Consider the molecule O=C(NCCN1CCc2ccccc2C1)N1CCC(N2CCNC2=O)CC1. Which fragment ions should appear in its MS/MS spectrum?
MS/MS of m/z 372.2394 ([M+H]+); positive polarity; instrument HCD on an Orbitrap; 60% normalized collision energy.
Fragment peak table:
#m/z  INTENSITY  Annotation
239.1501  0.109  C11H19N4O2+
203.1177  0.405  C12H15N2O+
170.1285  0.143  C8H16N3O+
160.1117  0.080  C11H14N+
153.1019  0.228  C8H13N2O+
125.0706  0.187  C6H9N2O+
119.0852  0.221  C9H11+
99.0549  1.000  C4H7N2O+
84.0804  0.328  C5H10N+
72.0804  0.300  C4H10N+
71.0600  0.057  C3H7N2+
56.0492  0.134  C3H6N+
